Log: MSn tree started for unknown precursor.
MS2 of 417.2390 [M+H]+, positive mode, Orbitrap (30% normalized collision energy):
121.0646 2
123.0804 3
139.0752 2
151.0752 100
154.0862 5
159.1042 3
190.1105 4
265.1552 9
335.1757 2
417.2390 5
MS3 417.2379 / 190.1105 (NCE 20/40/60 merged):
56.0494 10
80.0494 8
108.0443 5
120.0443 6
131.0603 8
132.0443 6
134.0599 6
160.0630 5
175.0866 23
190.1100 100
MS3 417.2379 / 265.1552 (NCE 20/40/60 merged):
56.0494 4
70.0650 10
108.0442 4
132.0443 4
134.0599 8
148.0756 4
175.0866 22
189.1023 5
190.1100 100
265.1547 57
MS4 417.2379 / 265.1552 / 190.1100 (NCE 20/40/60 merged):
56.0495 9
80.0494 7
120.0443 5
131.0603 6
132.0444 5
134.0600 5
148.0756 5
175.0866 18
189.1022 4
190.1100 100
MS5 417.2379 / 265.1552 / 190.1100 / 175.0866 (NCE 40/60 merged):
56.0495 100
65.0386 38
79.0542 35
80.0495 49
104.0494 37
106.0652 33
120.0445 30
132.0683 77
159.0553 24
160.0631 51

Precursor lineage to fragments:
C23H33N2O5+, minus C12H19O4 gives C11H14N2O+
C23H33N2O5+, minus C9H12O2 gives C14H21N2O3+, minus C3H7O2 gives C11H14N2O+, minus CH3 gives C10H11N2O+
formula	C23H32N2O5
smiles	COc1ccc(OC)c(COCC(O)CN2CCN(c3ccccc3OC)CC2)c1
